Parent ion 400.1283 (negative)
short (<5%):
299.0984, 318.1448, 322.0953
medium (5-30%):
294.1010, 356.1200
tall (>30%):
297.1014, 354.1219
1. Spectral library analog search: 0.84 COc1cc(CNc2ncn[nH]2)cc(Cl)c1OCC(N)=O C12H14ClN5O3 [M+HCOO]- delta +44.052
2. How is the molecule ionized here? [M+HCOO]-
3. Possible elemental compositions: C9H21F4N5O3S (-0.1 ppm), C16H22ClN3O4 (+0.6 ppm), C14H18FN5O5 (+2.5 ppm), C13H23ClFN3O5 (-2.6 ppm), C11H19F6N3O3 (-8.3 ppm); 73 CHNOPSFCl formulas within 10 ppm
4. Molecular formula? C16H22ClN3O4
5. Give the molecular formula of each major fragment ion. 354.1219 C16H21ClN3O4-, 322.0953 C15H17ClN3O3-, 297.1014 C14H18ClN2O3-, 294.1010 C14H17ClN3O2-
6. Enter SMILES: COc1cc(C(=O)N2CCCCC2CN)cc(Cl)c1OCC(N)=O
7. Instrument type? Bruker timsTOF Pro 2
8. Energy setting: 20 eV
9. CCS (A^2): 196.5
